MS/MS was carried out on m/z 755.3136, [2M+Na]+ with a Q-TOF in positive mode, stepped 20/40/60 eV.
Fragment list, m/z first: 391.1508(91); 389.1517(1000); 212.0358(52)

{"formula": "C18H26N2O4S", "smiles": "CS(=O)(=O)CC1(CNC(=O)N2CCC(Oc3ccccc3)CC2)CC1"}
